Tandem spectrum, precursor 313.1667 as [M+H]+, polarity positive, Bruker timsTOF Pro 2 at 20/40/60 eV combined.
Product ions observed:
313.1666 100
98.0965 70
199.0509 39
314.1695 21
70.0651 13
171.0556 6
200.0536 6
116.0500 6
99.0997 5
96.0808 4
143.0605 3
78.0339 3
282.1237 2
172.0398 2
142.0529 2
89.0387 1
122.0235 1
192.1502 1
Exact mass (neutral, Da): 312.1586
Precursor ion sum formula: C17H21N4O2+
Assignment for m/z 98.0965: C6H12N+
Formula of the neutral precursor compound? C17H20N4O2
How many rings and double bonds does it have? 10
What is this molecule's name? N-(1-methylpiperidin-3-yl)-2-(pyridin-3-yloxy)pyridine-3-carboxamide
Which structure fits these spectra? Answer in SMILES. CN1CCCC(NC(=O)c2cccnc2Oc2cccnc2)C1
